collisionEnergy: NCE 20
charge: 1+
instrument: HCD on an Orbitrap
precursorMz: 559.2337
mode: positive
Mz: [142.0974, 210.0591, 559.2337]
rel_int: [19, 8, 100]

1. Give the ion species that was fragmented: [M+H]+
2. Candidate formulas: C26H34N6O6S (+0.7 ppm), C23H40F6O4S2 (-1.4 ppm), C21H40ClF5N4OS2 (+2.2 ppm), C24H39N4O7PS (-2.3 ppm); 256 CHNOPSFCl formulas within 5 ppm
3. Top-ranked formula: C26H34N6O6S
4. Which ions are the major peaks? 210.0591 C10H12NO2S+, 142.0974 C6H12N3O+
5. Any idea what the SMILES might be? NC(N)=NCCCCC(=O)Nc1ccc(CC(NC(=O)C2CCCN2S(=O)(=O)c2ccccc2)C(=O)O)cc1
